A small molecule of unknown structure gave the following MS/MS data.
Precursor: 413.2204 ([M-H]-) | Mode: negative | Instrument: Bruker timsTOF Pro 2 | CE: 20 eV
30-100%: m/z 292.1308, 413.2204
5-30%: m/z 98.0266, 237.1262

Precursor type [M-H]-; M(neutral) = 413.2204 + 1.0073 = 414.2277 Da.
10 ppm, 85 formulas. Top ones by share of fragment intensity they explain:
C19H31FN4O5 -0.4 ppm, 100%
C15H30N10O2S +0.7 ppm, 100%
C20H35N2O5P -1.6 ppm, 100%
C22H30N4O4 +2.3 ppm, 100%
Equal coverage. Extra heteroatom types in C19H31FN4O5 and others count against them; C22H30N4O4 stands (+2.3 ppm, RDBE 10).
Subformula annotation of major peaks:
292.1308 C14H18N3O4-, loss of C8H11N
237.1262 C12H17N2O3-, loss of C10H12N2O
98.0266 C4H4NO2-, loss of C18H25N3O2
Taken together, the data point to 3-{[benzyl(methyl)carbamoyl]amino}-N-[4-(2,5-dioxopyrrolidin-1-yl)cyclohexyl]propanamide (C22H30N4O4; CN(Cc1ccccc1)C(=O)NCCC(=O)NC1CCC(N2C(=O)CCC2=O)CC1).
